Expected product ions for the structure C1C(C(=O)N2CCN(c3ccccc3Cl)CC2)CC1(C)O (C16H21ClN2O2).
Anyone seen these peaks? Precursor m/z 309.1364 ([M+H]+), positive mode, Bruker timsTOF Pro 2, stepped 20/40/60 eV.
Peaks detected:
> 30 % at m/z 95.0500 [C6H7O+]	197.0846 [C10H14ClN2+]	291.1268 [C16H20ClN2O+].
5–30 % at m/z 67.0552 [C5H7+]	118.0658 [C8H8N+]	119.0733 [C8H9N+]	154.0424 [C8H9ClN+]	309.1376 [C16H22ClN2O2+].
CCS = 174.8
